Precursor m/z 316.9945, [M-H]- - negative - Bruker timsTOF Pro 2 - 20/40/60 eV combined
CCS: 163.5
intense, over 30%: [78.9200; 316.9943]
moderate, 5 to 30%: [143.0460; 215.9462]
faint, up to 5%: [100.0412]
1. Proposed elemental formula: C11H12BrFN2O3
2. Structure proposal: CONC(=O)CCNC(=O)c1cc(F)ccc1Br
